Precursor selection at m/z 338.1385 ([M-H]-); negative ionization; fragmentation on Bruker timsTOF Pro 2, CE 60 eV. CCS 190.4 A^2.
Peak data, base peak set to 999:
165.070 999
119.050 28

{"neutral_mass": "339.1471", "candidate_formulas": "C21H22FNS (+0.2 ppm), C15H22ClN5O2 (-1.3 ppm), C20H21NO4 (-3.8 ppm), C13H21ClF3N5 (+6.0 ppm); 44 CHNOPSFCl formulas within 10 ppm", "formula": "C20H21NO4", "precursor_ion": "C20H20NO4-", "groups": "carboxylic acid; amide; benzene ring; morpholine", "smiles": "O=C(O)CC1CN(C(=O)c2ccccc2Cc2ccccc2)CCO1"}
